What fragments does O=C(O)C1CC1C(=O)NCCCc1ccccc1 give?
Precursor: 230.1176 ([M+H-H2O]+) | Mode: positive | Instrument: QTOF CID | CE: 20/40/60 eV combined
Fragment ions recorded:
[65.039]=6 | [91.054]=100 "C7H7+" | [94.029]=3 "C5H4NO+" | [95.013]=3 "C5H3O2+" | [112.039]=8 "C5H6NO2+" | [119.085]=3 "C9H11+" | [124.040]=18 "C6H6NO2+" | [152.071]=22 "C8H10NO2+" | [230.118]=23 "C14H16NO2+".
Collision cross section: 147.8
